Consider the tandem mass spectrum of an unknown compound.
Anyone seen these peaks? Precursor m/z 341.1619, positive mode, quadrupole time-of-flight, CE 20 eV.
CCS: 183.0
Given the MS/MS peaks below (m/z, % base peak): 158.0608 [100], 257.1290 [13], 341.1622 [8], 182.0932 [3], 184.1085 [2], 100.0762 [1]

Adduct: [M+H]+
Formula: C18H20N4O3
Groups: amide; methoxy; benzene ring; indole; pyrrolidine
Smiles: COC1CC(c2nnc(C)o2)N(C(=O)c2cc3ccc(C)cc3[nH]2)C1
